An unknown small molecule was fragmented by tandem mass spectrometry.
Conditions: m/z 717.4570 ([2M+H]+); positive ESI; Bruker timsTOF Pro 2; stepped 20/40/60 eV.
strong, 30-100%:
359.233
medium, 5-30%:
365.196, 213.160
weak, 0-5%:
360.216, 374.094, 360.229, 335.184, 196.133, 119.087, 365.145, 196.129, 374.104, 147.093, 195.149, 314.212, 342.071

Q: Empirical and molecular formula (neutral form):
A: C21H30N2O3
Q: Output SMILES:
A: C(C1CCN(C(=O)Cc2ccccc2CC)CC1)C1OCCC1C(N)=O
Q: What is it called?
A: (2R,3R)-2-({1-[2-(2-ethylphenyl)acetyl]piperidin-4-yl}methyl)oxolane-3-carboxamide
